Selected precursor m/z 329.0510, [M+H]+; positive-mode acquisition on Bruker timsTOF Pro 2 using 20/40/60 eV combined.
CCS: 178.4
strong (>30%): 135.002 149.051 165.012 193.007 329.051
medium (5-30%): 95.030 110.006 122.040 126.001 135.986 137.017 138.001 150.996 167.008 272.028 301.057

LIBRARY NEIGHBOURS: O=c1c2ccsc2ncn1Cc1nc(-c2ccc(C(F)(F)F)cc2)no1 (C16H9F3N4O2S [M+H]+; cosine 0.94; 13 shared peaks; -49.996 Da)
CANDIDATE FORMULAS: C15H9FN4O2S (+2.1 ppm), C15H6F2N4O3 (+8.9 ppm), C13H8F4N4S (+9.6 ppm); 105 CHNOPSFCl formulas within 10 ppm
FORMULA: C15H9FN4O2S
PRECURSOR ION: C15H10FN4O2S+
RDBE: 13
SMILES: O=c1c2ccsc2ncn1Cc1nc(-c2ccc(F)cc2)no1
